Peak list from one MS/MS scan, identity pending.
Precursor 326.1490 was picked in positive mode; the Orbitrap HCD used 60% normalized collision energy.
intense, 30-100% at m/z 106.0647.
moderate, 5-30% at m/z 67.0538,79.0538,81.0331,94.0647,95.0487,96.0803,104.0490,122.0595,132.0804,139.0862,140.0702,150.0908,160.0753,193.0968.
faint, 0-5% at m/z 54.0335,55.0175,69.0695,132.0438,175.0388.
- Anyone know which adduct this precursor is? [M+H]+
- Which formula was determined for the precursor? C18H20N3O3+
- Deduce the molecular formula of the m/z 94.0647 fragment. C6H8N+
- Proposed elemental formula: C18H19N3O3
- In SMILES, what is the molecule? O=C(Nc1onc2c1CCCC2)C1CC(=O)N(c2ccccc2)C1
